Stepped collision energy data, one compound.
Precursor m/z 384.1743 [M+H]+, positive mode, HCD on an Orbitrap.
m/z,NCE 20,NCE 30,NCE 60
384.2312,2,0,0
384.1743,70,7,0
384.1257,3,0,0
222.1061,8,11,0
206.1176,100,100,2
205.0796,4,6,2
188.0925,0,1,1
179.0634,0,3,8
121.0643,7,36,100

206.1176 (C12H16NO2+) rules the low-energy spectrum, and 121.0643 (C8H9O+) rules the high-energy one.
- Fragment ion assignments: 222.1061 C11H16N3S+; 206.1176 C12H16NO2+; 121.0643 C8H9O+
- Which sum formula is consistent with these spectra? C21H25N3O2S
- Propose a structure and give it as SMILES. COc1ccc(CCC(=O)NCCn2nc(C)c(-c3cccs3)c2C)cc1
